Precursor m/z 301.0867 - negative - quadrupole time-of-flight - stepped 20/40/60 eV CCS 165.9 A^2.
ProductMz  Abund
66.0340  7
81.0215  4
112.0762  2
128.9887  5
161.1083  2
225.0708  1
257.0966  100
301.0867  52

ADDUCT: [M-H]-
NEUTRAL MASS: 302.0936
CANDIDATE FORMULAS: C18H16F2S (-0.3 ppm), C12H18N2O5S (+1.1 ppm), C10H15ClF4N4 (+6.1 ppm), C10H15FN6O2S (-7.1 ppm); 58 CHNOPSFCl formulas within 10 ppm
FORMULA: C12H18N2O5S
FRAGMENTS: 257.0966 C11H17N2O3S-; 128.9887 C4H3NO2S-; 66.0340 C4H4N-
NEUTRAL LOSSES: CO2 (carbon dioxide) to 257.0966
SMILES: COCCC1(CNS(=O)(=O)c2c[nH]c(C(=O)O)c2)CC1
